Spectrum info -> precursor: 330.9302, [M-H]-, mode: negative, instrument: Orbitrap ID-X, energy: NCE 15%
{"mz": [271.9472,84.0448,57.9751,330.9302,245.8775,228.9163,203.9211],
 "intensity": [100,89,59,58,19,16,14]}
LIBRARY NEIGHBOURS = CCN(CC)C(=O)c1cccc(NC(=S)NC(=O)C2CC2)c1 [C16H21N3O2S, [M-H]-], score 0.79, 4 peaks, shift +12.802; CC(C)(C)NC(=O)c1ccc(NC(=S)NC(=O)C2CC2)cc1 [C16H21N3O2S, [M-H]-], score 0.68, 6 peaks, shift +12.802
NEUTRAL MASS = 331.9386
FORMULA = C11H10BrClN2OS
GROUPS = amide, aniline nitrogen, benzene ring, aryl chloride, aryl bromide
SMILES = c1(Cl)cc(NC(=S)NC(=O)C2CC2)ccc1Br
